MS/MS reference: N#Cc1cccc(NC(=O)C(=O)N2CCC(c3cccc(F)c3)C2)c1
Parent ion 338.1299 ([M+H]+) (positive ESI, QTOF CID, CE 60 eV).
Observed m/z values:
149.0764 <9.7>(C10H10F+) 147.0606 <5.7>(C10H8F+) 134.0539 <15.7>(C9H7F+) 133.0457 <7.2>(C9H6F+) 129.0704 <9.3>(C10H9+) 128.0622 <8.0> 109.0451 <100.0>(C7H6F+) 83.0295 <6.0>
